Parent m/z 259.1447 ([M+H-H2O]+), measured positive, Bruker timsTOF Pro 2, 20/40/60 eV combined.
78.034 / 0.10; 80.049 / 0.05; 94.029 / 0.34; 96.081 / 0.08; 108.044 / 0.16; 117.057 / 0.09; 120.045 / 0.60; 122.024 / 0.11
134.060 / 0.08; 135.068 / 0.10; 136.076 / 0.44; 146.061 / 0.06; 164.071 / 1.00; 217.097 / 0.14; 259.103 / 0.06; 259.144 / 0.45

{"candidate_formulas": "C15H20N2O3 (+2.2 ppm), C13H22F2N2S (+2.9 ppm), C14H25ClO3 (-4.5 ppm); 13 CHNOPSFCl formulas within 10 ppm", "formula": "C15H20N2O3", "fragments": "164.071 C9H10NO2+, 136.076 C8H10NO+, 120.045 C7H6NO+, 108.044 C6H6NO+, 94.029 C5H4NO+", "smiles": "C1(O)CN(C(=O)c2ncccc2OCCC)CC12CC2"}
